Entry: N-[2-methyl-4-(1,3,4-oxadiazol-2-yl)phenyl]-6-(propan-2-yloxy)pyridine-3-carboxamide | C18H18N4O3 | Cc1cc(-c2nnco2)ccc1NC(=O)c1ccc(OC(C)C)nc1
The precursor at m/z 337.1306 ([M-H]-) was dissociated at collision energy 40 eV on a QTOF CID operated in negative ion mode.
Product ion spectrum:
{94.029, 5};{136.077, 2};{157.041, 18};{209.072, 50}
{222.068, 7};{223.075, 8};{234.067, 10};{236.047, 18}
{250.063, 56};{252.078, 100};{276.116, 3};{294.126, 65}
CCS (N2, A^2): 189.9
